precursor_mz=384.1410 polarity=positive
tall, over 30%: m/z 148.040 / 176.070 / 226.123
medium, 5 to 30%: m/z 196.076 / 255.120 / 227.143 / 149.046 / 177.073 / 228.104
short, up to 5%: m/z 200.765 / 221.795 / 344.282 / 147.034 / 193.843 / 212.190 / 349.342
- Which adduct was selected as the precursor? [M+H]+
- Monoisotopic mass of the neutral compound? 383.1333
- Formulas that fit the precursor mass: C22H19F2NO3 (+1.1 ppm), C14H26NO9P (-2.1 ppm), C14H26FN3O4S2 (-3.0 ppm), C10H25ClF2N5O4P (+9.5 ppm); 106 CHNOPSFCl formulas within 10 ppm
- Anyone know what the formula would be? C22H19F2NO3
- Putative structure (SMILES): CCOc1ccccc1NC(=O)C(Oc1ccc(F)cc1F)c1ccccc1
- Instrument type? Bruker timsTOF Pro 2
- Collision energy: 40 eV
- CCS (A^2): 205.0
